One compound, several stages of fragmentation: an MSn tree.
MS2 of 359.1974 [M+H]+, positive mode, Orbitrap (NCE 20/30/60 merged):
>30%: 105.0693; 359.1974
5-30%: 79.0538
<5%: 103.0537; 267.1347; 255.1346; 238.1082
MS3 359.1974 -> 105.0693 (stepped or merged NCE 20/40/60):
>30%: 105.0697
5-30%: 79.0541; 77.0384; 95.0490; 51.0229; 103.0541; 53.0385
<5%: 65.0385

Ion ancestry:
C21H23N6+ -(C13H14N6)-> C8H9+
Question: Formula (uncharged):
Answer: C21H22N6
Question: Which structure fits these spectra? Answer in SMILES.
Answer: Cc1ccc(CNc2nc(Nc3ccc(C)cc3)c3cnn(C)c3n2)cc1
Question: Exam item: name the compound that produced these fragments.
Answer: 1-methyl-N~6~-(4-methylbenzyl)-N~4~-(4-methylphenyl)-1H-pyrazolo(3,4-d)pyrimidine-4,6-diamine
